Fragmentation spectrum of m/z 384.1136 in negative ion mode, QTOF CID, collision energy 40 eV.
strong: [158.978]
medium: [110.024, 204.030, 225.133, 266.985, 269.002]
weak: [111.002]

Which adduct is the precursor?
[M-H]-
Possible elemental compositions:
C19H25Cl2NO3 (-0.7 ppm), C10H23N7O5S2 (+1.7 ppm), C11H22ClFN7O3P (+3.8 ppm), C15H17F6N3O2 (-4.2 ppm), C11H21F5N3O4P (+4.9 ppm); 125 CHNOPSFCl formulas within 10 ppm
Formula:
C19H25Cl2NO3
Q: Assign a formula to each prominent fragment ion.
158.978 C7H5Cl2-, 110.024 C5H4NO2-
Canonical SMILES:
c1(Cl)cccc(C2CC2C(=O)NCC2(O)CC(OCC)C2(C)C)c1Cl
